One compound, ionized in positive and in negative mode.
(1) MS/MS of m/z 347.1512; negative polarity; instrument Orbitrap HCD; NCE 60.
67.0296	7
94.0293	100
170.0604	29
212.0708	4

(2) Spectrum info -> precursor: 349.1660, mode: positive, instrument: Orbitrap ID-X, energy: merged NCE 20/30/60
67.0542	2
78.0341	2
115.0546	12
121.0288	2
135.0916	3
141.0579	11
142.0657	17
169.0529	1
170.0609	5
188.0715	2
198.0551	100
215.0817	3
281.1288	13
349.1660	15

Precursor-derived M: 348.1585 from 347.1512 as [M-H]-; 348.1587 from 349.1660 as [M+H]+.
Deduce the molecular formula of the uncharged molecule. C20H20N4O2. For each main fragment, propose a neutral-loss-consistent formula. from the [M+H]+ precursor, 281.1288 C17H17N2O2+, 198.0551 C12H8NO2+, 170.0609 C11H8NO+, 142.0657 C10H8N+, 141.0579 C10H7N+. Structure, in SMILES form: O=C(NC1CC(Cn2cccn2)C1)c1ccc(Oc2cccnc2)cc1.
